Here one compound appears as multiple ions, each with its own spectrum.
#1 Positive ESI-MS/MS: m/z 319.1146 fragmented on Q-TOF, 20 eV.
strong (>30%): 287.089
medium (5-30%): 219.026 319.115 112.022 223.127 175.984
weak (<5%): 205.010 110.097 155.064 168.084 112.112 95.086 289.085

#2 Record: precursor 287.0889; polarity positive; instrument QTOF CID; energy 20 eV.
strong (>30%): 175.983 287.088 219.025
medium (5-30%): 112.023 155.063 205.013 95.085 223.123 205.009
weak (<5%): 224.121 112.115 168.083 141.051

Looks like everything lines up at 318.1073 from 319.1146 as [M+H]+; 318.1078 from 287.0889 as [M+H-CH3OH]+ neutral.
Neutral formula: C13H22N2O3S2
Determine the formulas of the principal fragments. from the [M+H]+ precursor, 287.089 C12H19N2O2S2+, 219.026 C7H11N2O2S2+, 205.010 C6H9N2O2S2+, 175.984 C5H6NO2S2+, 112.022 C5H6NS+
Structural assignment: O=S(=O)(c1cnc(CC)s1)N1CCCC(C)(OC)CC1
Annotated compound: 1-[(2-ethyl-1,3-thiazol-5-yl)sulfonyl]-4-methoxy-4-methylazepane
